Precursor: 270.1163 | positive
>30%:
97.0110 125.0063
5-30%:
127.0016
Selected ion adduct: [M+H]+. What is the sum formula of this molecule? C13H19NO3S. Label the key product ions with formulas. 125.0063 C6H5OS+; 97.0110 C5H5S+. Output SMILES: CCC(CC)(CNC(=O)c1sccc1C)C(=O)O. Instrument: Bruker timsTOF Pro 2. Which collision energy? 60 eV. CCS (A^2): 158.8.
